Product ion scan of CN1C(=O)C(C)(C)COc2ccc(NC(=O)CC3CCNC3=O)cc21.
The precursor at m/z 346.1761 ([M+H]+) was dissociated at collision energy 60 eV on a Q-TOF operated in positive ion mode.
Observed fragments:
+++ above 30% of base peak:
136.064, 135.056, 126.056, 98.061
++ 5-30%:
215.083, 151.087, 108.069, 106.066
CCS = 184.6
